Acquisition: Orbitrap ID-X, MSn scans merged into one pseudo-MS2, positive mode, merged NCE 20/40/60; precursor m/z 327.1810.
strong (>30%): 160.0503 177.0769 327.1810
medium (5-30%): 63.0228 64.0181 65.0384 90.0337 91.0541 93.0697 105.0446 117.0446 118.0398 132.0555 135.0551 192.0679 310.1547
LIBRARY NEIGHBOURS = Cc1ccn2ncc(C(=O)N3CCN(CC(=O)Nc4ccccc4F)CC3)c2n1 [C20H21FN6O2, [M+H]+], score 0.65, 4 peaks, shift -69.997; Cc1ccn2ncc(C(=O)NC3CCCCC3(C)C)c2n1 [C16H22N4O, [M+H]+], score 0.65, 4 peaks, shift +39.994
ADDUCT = [M+H]+
FORMULA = C18H22N4O2
PRECURSOR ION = C18H23N4O2+
FRAGMENTS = 177.0769 C8H9N4O+, 160.0503 C8H6N3O+, 91.0541 C7H7+
NAME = Peficitinib
SMILES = C12CC3CC(CC(O)(C3)C1)C2Nc1c(C(N)=O)cnc2[nH]ccc12
